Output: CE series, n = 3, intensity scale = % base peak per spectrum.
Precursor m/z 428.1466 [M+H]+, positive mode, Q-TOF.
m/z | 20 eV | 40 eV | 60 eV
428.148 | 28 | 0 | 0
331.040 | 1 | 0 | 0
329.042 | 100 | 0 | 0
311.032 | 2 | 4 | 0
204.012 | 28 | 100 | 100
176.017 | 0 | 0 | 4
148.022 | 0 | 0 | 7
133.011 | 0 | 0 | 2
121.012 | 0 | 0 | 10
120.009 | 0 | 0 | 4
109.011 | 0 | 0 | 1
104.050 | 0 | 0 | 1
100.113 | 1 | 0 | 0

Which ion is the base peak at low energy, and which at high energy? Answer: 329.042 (C16H13N2O2S2+) and 204.012 (C10H6NO2S+), respectively.
Fragments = 329.042 C16H13N2O2S2+, 204.012 C10H6NO2S+
Formula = C22H25N3O2S2
Smiles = CC1CCN(C(CNC(=O)c2ccc(-c3cccs3)[nH]c2=O)c2cccs2)CC1
